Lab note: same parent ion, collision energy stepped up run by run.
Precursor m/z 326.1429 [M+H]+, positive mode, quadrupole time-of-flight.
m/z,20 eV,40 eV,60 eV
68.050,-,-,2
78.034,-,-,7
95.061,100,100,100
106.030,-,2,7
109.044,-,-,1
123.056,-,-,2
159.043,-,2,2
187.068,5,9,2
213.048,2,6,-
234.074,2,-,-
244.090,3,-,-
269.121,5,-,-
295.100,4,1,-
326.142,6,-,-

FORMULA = C14H17F2N5O2
NAME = 1-[6-(2,2-difluoroethoxy)pyridin-2-yl]-3-methyl-3-[(1-methyl-1H-pyrazol-4-yl)methyl]urea
SMILES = CN(Cc1cnn(C)c1)C(=O)Nc1cccc(OCC(F)F)n1
